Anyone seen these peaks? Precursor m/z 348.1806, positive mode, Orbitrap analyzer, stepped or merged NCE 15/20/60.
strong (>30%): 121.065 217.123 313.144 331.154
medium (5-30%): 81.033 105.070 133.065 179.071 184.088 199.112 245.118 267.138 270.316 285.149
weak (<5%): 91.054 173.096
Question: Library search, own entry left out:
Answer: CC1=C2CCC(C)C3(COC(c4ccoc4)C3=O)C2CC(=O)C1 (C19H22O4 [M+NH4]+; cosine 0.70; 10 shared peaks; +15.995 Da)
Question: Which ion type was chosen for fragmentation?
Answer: [M+NH4]+
Question: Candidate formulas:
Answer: C19H22O5 (+0.2 ppm), C17H24F2O2S (+0.8 ppm), C12H28ClN2O4P (-2.3 ppm); 25 CHNOPSFCl formulas within 5 ppm
Question: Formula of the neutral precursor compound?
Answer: C19H22O5
Question: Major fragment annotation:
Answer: 331.154 C19H23O5+; 313.144 C19H21O4+; 217.123 C14H17O2+
Question: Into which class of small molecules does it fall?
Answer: Prenol lipids / Terpene lactones
Question: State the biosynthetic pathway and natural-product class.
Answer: Terpenoids > Diterpenoids > Colensane and Clerodane diterpenoids
Question: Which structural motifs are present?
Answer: lactone; ketone; alcohol; furan
Question: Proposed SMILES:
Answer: C12CC(=O)C=C(C)C1(O)CCC(C)C21CC(c2ccoc2)OC1=O
Question: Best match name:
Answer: 5'-(furan-3-yl)-4a-hydroxy-4,7-dimethylspiro[5,6,7,8a-tetrahydro-1H-naphthalene-8,3'-oxolane]-2,2'-dione
Question: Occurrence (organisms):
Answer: Croton schiedeanus
